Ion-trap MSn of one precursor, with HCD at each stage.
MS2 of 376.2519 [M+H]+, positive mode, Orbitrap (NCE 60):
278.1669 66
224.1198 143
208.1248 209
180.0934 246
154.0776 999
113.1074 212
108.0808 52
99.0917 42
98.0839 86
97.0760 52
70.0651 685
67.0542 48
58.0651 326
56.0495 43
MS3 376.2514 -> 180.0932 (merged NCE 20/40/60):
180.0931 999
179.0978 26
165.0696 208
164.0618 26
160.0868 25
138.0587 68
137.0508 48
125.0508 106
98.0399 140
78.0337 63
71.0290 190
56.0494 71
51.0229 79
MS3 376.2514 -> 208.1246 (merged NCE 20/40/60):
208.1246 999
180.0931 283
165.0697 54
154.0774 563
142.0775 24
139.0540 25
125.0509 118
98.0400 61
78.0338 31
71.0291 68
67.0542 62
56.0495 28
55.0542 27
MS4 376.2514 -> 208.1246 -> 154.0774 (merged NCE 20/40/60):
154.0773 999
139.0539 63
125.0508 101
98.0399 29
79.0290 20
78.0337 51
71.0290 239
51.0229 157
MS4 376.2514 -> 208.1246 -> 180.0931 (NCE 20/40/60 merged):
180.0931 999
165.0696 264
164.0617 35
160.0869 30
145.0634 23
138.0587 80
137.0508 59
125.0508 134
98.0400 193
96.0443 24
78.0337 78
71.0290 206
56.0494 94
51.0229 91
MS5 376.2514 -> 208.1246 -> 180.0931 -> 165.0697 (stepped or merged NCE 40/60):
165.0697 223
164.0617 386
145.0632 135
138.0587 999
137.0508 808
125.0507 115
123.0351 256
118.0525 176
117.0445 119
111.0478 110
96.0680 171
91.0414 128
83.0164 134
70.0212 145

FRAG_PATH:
C20H31FN5O+ -(C11H20N2O)-> C9H11FN3+
C20H31FN5O+ -(C9H16N2O)-> C11H15FN3+ -(C4H6)-> C7H9FN3+
C20H31FN5O+ -(C9H16N2O)-> C11H15FN3+ -(C2H4)-> C9H11FN3+ -(CH3)-> C8H8FN3+
Elemental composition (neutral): C20H30FN5O. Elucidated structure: CCc1ncnc(N2CCC(OCC#CCN3CCN(C)CC3)CC2)c1F.
